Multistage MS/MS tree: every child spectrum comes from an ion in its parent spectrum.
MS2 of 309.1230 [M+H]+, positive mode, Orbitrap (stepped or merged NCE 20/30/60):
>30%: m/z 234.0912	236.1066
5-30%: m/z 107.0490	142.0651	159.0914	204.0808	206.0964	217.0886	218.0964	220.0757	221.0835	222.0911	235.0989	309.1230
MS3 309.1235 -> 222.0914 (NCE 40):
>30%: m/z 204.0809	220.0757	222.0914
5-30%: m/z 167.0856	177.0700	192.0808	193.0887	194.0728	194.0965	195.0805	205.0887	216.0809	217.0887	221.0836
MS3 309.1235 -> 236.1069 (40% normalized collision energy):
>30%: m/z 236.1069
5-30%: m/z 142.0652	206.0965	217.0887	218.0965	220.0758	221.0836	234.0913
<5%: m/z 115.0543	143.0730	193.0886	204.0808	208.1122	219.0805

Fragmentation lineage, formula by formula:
C18H17N2O3+ -(C3H5NO2)-> C15H12NO+
C18H17N2O3+ -(C2H3NO2)-> C16H14NO+
Q: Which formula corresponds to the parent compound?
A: C18H16N2O3
Q: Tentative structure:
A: O=C(O)C1Cc2c([nH]c3ccccc23)C(c2ccc(O)cc2)N1
